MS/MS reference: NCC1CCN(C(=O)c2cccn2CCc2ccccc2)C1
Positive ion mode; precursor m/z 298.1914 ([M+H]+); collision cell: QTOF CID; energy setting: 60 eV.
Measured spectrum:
strong (>30%): 105.0706 103.0551
medium (5-30%): 77.0393 168.0817 79.0549 180.0815 131.0501
CCS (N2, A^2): 163.6
